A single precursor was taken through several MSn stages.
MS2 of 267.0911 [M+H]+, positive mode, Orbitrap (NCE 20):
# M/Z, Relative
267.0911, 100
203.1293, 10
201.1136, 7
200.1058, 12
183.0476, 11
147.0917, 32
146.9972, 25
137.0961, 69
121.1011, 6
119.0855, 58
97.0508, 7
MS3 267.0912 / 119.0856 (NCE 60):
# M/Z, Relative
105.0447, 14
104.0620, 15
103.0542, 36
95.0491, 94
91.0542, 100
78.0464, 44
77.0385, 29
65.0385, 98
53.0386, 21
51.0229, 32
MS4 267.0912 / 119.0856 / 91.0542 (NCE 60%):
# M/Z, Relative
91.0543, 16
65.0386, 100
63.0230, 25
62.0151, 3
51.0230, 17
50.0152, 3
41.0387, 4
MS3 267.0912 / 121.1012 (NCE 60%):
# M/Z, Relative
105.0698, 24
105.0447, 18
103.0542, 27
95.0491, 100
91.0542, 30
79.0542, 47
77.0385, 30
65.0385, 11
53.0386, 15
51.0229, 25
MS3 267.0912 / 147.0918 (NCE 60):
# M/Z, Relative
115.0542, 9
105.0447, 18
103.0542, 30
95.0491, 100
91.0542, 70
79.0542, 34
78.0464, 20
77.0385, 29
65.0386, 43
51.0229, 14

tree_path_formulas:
C11H15N4O2S+, minus C2H4N4O2S gives C9H11+, minus C2H4 gives C7H7+
C11H15N4O2S+, minus C2H2N4O2S gives C9H13+
State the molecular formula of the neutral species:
C11H14N4O2S
Compound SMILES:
[nH]1ncnc1NS(=O)(=O)c1c(C)cc(C)cc1C
